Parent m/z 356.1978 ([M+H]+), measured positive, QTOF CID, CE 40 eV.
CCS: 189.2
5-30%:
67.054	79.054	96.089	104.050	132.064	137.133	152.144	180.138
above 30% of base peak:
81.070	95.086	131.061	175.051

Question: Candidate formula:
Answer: C20H25N3O3
Question: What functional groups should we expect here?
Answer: amide; benzene ring; piperidine
Question: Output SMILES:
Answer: CC1CCN(C(=O)COc2nnc(-c3ccccc3)o2)C2CCCCC12
